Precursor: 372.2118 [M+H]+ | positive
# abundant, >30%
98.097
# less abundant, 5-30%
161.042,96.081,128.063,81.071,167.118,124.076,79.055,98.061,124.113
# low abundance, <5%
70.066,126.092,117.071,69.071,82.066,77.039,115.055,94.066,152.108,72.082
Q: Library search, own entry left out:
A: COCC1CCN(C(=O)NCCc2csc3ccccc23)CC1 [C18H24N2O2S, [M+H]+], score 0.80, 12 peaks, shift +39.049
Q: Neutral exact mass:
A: 371.2031
Q: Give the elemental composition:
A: C21H29N3OS
Q: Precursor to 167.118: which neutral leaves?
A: C12H15NS
Q: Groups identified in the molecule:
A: tertiary amine, urea, benzene ring, pyrrolidine, thiophene
Q: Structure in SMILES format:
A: C1CCC(N2CCCC2)CCN1C(=O)NCCc1csc2ccccc12
Q: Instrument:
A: Bruker timsTOF Pro 2
Q: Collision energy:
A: 60 eV
Q: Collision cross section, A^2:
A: 179.0
